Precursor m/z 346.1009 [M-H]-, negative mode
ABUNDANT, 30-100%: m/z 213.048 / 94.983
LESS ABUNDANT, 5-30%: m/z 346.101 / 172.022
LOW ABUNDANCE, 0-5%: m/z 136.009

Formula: C20H17N3OS
Fragments: 213.048 C12H9N2S-
Rdbe: 14
Name: 3-methyl-N-(2-methylphenyl)-1-phenyl-1H-thieno[2,3-c]pyrazole-5-carboxamide
Smiles: Cc1ccccc1NC(=O)c1cc2c(C)nn(-c3ccccc3)c2s1
Instrument: Orbitrap ID-X
Collision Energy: NCE 20/30/60 merged
